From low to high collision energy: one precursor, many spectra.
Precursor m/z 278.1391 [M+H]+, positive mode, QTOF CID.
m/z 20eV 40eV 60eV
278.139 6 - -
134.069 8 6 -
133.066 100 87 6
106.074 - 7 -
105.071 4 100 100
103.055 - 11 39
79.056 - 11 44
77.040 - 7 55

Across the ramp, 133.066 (C9H9O+) is the base peak at the low end and 105.071 (C8H9+) at the high end.
{"fragments": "133.066 C9H9O+, 105.071 C8H9+, 103.055 C8H7+, 77.040 C6H5+", "formula": "C15H19NO4", "smiles": "Cc1ccc(C)c(C(=O)N2CCOC(CC(=O)O)C2)c1"}
